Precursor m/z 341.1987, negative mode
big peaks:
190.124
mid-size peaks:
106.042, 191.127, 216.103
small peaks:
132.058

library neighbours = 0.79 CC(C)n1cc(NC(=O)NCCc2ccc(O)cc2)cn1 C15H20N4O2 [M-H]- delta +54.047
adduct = [M-H]-
formula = C19H26N4O2
fragments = 216.103 C13H14NO2-; 190.124 C12H16NO-; 106.042 C5H4N3-
groups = phenol; urea; benzene ring; piperidine; pyrazole
name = 2-[(4-hydroxyphenyl)methyl]-N-(1,3,5-trimethyl-1H-pyrazol-4-yl)piperidine-1-carboxamide
smiles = O=C(Nc1c(C)nn(C)c1C)N1CCCCC1Cc1ccc(O)cc1
instrument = Bruker timsTOF Pro 2
collision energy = 40 eV
ccs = 187.4
